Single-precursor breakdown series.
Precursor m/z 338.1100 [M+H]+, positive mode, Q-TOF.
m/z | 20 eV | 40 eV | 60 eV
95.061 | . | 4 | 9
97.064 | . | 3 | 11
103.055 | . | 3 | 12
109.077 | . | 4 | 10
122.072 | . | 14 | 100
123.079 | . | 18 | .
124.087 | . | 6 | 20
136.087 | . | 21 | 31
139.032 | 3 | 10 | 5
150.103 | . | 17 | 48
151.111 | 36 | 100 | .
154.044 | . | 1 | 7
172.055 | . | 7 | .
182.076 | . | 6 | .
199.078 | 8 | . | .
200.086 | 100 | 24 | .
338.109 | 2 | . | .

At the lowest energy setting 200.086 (C8H14N3OS+) is the base peak; at the highest, 122.072 (C6H8N3+) is.
{"fragments": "200.086 C8H14N3OS+; 150.103 C8H12N3+; 136.087 C7H10N3+; 124.087 C6H10N3+; 122.072 C6H8N3+; 103.055 C8H7+", "formula": "C16H20ClN3OS", "smiles": "CC(c1ccc(Cl)cc1)S(=O)Cc1nnc(C2CCC2)n1C"}
